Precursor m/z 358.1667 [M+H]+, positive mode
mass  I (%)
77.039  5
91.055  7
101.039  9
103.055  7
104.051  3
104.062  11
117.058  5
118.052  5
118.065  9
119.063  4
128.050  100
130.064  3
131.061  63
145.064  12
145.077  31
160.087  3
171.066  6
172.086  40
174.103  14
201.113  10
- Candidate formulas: C21H19N5O (+1.3 ppm), C11H25FN5O5P (+4.7 ppm), C20H23NO5 (+5.0 ppm), C15H21F2N5O3 (-5.1 ppm), C14H24N5O4P (+7.9 ppm); 54 CHNOPSFCl formulas within 10 ppm
- Give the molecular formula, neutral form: C21H19N5O
- Parent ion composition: C21H20N5O+
- Which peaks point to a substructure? 91.055 = benzyl/tropylium; 77.039 = phenyl
- 2D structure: CC(c1ccc(-n2cncn2)cc1)N(C)C(=O)c1ccc2ccccc2n1
- Which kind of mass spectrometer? Bruker timsTOF Pro 2
- Energy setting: 60 eV
- Collision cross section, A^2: 201.2
